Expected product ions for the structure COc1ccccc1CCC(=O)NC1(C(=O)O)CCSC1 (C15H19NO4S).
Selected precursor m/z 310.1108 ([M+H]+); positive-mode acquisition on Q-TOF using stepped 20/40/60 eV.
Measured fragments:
-----
77.039|3%
79.055|2%
85.011|5%
87.027|4%
91.055|63%
93.071|5%
102.038|9%
103.055|3%
105.071|8%
121.065|100%
131.017|11%
135.081|32%
148.043|31%
163.076|21%
310.112|2%
-----
Ion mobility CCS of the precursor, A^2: 163.5
